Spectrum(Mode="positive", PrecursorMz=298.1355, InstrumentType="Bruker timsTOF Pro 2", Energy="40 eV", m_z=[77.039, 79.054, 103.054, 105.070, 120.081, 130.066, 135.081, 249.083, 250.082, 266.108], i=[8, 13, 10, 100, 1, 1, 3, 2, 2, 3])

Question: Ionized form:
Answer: [M+H]+
Question: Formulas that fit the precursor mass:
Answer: C17H16FN3O (+1.6 ppm), C14H17F2N3O2 (-2.2 ppm), C9H20FN5O3S (+3.8 ppm), C16H21ClFNO (-4.5 ppm); 27 CHNOPSFCl formulas within 10 ppm
Question: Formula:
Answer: C17H16FN3O
Question: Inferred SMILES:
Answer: COCc1cccc(CNc2ncnc3c(F)cccc23)c1
